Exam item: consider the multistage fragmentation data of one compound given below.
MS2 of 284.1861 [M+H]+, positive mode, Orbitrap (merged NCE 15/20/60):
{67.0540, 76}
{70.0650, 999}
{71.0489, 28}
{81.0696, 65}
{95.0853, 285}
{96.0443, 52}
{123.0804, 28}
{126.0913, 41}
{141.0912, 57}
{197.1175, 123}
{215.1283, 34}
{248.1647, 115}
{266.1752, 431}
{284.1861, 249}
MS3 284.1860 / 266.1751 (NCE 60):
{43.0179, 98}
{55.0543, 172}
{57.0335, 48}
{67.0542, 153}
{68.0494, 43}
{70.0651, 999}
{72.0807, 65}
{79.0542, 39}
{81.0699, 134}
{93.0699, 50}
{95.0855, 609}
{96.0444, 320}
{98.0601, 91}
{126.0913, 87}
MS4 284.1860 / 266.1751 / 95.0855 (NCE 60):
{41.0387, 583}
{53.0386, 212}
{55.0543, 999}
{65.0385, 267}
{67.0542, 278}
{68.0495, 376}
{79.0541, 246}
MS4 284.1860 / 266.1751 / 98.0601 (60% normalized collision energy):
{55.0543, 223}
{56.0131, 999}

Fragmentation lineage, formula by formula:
C15H26NO4+, minus H2O gives C15H24NO3+, minus C8H13NO3 gives C7H11+
C15H26NO4+, minus H2O gives C15H24NO3+, minus C10H16O2 gives C5H8NO+
FORMULA: C15H25NO4
SMILES: CC(C(=O)CCCCC(O)C(C)O)C(=O)N1C=CCC1
